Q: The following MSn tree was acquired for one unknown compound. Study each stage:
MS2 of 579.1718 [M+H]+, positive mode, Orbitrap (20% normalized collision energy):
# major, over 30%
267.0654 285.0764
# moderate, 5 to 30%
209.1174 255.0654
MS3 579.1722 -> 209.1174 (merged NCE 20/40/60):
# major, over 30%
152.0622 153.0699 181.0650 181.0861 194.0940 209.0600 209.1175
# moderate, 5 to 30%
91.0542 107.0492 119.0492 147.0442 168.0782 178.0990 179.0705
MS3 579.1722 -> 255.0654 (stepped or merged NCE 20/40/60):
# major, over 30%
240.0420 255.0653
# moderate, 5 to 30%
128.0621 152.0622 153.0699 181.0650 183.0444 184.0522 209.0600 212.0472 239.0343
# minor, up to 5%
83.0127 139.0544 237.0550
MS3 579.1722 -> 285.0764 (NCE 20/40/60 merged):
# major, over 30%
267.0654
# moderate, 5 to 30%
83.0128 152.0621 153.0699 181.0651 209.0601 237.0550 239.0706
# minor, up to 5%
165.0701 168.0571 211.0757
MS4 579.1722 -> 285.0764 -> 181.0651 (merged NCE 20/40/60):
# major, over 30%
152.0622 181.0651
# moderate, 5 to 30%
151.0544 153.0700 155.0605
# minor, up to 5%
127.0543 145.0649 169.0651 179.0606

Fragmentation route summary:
C27H31O14+ -(C12H20O10)-> C15H11O4+
C27H31O14+ -(C11H18O9)-> C16H13O5+
FORMULA	C27H30O14
CLASS	Anthracenes / Anthraquinones
SMILES	COc1c(CO)c(OC2OC(COC3OCC(O)C(O)C3O)C(O)C(O)C2O)cc2c1C(=O)c1ccccc1C2=O
NAME	damnacanthol-3-O-beta-primeveroside
MAIN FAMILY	Rubiaceae
